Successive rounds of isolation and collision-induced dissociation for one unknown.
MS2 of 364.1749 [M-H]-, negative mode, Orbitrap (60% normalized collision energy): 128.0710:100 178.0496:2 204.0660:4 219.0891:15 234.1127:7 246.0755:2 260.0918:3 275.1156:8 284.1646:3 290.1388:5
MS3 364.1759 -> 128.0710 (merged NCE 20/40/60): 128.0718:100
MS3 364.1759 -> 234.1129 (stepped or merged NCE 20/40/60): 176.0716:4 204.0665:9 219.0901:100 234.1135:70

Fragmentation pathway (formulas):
C19H26NO6- -(C13H16O4)-> C6H10NO2-
C19H26NO6- -(C6H10O3)-> C13H16NO3-
1. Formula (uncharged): C19H27NO6
2. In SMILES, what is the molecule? N1(C(=O)C(CC)c2cc(OC)c(OC)c(OC)c2)CCCCC1C(=O)O
